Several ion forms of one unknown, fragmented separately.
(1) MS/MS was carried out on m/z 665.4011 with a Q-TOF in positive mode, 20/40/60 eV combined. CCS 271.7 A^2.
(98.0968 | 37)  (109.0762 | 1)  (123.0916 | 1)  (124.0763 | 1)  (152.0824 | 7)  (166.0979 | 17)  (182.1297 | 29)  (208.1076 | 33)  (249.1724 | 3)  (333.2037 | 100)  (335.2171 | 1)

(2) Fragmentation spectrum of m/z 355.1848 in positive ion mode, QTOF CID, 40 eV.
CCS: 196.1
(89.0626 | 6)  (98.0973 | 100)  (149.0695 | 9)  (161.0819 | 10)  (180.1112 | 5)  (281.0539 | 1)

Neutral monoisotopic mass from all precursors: 332.1969 from 665.4011 as [2M+H]+, 332.1956 from 355.1848 as [M+Na]+.
{"formula": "C16H24N6O2", "fragments": "from the [2M+H]+ precursor, 333.2037 C16H25N6O2+, 208.1076 C10H14N3O2+, 182.1297 C9H16N3O+, 166.0979 C8H12N3O+, 98.0968 C6H12N+", "smiles": "Cc1nc(C2CCCCCN2C(=O)Nc2cnn(CCC)c2)no1", "name": "2-(5-methyl-1,2,4-oxadiazol-3-yl)-N-(1-propyl-1H-pyrazol-4-yl)azepane-1-carboxamide"}
